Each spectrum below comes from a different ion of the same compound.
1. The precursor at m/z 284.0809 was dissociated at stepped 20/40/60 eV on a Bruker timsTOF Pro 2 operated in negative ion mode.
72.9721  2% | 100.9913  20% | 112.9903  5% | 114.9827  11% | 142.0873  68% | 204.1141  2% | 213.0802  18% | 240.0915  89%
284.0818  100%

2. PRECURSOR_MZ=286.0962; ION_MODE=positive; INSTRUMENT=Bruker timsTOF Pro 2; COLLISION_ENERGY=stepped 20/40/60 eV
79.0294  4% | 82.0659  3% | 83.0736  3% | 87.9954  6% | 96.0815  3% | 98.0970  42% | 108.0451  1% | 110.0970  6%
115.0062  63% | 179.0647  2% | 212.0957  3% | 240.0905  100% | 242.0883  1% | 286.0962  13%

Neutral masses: 285.0882 from 284.0809 as [M-H]-; 285.0889 from 286.0962 as [M+H]+.
Molecular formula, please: C12H16ClN3O3
Determine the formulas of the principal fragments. from the [M-H]- precursor, 240.0915 C11H15ClN3O-, 213.0802 C10H14ClN2O-, 142.0873 C7H12NO2-, 112.9903 C4H2ClN2-, 100.9913 C3H2ClN2-
Suggested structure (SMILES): C(=O)(Cn1cc(Cl)cn1)N1CCC(C)(C)C1C(=O)O
